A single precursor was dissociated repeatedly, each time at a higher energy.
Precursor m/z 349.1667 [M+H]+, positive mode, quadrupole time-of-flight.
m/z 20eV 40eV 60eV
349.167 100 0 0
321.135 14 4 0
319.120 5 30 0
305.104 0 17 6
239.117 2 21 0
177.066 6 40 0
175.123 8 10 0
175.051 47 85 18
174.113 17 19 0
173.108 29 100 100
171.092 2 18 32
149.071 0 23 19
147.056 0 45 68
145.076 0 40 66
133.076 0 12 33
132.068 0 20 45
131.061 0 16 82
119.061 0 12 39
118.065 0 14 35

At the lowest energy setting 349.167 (C20H21N4O2+) is the base peak; at the highest, 173.108 (C11H13N2+) is.
Which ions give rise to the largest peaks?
321.135 C18H17N4O2+, 319.120 C18H15N4O2+, 305.104 C17H13N4O2+, 177.066 C9H9N2O2+, 175.051 C9H7N2O2+, 173.108 C11H13N2+, 171.092 C11H11N2+, 149.071 C8H9N2O+
Write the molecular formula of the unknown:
C20H20N4O2
Structure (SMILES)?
CCc1noc2ncc(C(=O)N3CCN(C4CC4)c4ccccc43)cc12
